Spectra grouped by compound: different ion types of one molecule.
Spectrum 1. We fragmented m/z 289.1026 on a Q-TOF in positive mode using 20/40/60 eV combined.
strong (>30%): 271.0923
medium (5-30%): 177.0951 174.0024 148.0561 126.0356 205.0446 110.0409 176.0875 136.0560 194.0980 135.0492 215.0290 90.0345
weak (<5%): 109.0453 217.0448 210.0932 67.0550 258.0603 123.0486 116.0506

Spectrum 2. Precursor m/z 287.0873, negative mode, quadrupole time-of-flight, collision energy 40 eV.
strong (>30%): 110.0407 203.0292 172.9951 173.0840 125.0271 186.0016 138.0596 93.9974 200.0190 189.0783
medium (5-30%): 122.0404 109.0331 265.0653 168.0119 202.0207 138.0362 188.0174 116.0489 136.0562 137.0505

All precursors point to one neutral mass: 288.0953 from 289.1026 as [M+H]+; 288.0946 from 287.0873 as [M-H]-.
formula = C12H17FN2O3S
fragments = from the [M-H]- precursor, 203.0292 C7H8FN2O2S-; 173.0840 C11H11NO-; 172.9951 C6H4FNO2S-; 110.0407 C6H5FN-; 93.9974 CH4NO2S-
smiles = CNS(=O)(=O)c1ccc(NC2CCCC2O)c(F)c1
